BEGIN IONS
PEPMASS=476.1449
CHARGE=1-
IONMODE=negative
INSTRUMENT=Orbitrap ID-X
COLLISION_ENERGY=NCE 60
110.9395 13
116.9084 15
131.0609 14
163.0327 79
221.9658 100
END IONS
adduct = [M+Cl]-
candidate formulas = C20H31N3O4S2 (-0.2 ppm), C23H28ClN5S (+0.2 ppm), C15H23F4N7O4 (+1.7 ppm), C17H24FN7O6 (-3.9 ppm); 85 CHNOPSFCl formulas within 5 ppm
formula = C20H31N3O4S2
smiles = CC1CCC(NC(=O)C2CCN(S(=O)(=O)c3cc(C(=O)N(C)C)cs3)CC2)CC1
name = 1-{[4-(DIMETHYLCARBAMOYL)THIOPHEN-2-YL]SULFONYL}-N-(4-METHYLCYCLOHEXYL)PIPERIDINE-4-CARBOXAMIDE
